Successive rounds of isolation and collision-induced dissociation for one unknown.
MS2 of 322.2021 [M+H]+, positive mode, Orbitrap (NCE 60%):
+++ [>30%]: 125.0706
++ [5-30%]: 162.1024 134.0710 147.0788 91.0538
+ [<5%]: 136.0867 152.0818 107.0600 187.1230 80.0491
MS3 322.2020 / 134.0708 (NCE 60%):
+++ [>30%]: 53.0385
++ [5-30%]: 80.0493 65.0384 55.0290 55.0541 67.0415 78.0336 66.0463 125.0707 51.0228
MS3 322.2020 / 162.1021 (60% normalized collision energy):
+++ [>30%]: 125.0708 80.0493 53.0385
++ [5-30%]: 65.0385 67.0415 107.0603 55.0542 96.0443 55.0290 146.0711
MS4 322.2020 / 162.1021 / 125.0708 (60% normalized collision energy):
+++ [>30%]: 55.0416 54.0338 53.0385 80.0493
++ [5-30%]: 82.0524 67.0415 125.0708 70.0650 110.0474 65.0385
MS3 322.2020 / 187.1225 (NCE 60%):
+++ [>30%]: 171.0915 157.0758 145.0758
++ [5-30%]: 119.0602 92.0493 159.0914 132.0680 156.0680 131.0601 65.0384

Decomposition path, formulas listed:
C19H24N5+, minus C12H16N2 gives C7H8N3+
C19H24N5+, minus C10H12N2 gives C9H12N3+
C19H24N5+, minus C7H9N3 gives C12H15N2+
1. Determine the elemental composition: C19H23N5
2. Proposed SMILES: CCc1cnc(N2CC(n3c(C(C)C)nc4ccccc43)C2)nc1
